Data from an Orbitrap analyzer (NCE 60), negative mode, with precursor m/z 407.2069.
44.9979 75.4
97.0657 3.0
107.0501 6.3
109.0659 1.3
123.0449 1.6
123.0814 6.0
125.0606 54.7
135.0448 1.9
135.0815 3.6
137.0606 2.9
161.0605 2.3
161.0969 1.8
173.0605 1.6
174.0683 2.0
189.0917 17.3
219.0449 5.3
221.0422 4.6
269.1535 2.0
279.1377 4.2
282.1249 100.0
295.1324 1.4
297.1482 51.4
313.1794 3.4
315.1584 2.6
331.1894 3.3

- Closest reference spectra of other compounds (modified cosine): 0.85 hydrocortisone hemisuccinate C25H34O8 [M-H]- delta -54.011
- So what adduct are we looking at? [M+HCOO]-
- Formula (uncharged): C21H30O5
- What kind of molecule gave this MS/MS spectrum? Hydroxysteroids
- Natural-product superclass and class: Terpenoids; Steroids; Pregnane steroids
- Deduced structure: CC12CCC(=O)C=C1CCC1C2C(O)CC2(C)C1CCC2(O)C(=O)CO
- Common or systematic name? hydrocortisone
